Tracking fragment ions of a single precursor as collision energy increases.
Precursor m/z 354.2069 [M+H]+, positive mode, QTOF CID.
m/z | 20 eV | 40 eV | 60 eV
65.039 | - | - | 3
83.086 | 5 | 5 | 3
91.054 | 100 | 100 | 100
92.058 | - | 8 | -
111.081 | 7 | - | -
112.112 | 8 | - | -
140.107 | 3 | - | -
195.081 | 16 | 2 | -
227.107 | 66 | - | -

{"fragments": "227.107 C15H15O2+, 195.081 C14H11O+, 91.054 C7H7+", "formula": "C22H27NO3", "smiles": "O(Cc1ccccc1)c1ccc(CNC(=O)C2CCCCC2)cc1OC"}
